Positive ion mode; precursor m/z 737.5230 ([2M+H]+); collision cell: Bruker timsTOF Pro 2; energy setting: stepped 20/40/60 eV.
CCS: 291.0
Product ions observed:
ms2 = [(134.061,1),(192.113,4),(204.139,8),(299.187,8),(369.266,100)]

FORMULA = C22H32N4O
SMILES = Cc1n[nH]cc1C1CCN(C(=O)c2cccc(NCC(C)(C)C)c2C)CC1
